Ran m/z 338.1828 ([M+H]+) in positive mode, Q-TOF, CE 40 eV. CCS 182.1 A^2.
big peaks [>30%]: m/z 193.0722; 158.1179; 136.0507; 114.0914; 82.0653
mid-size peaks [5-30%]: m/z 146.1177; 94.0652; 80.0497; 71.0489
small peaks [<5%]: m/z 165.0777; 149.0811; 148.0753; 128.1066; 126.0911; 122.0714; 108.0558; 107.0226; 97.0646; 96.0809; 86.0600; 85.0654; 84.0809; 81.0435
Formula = C15H23N5O4
Smiles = COCC1CC(OC)CN1Cc1nc2c(=O)n(C)c(=O)n(C)c2[nH]1
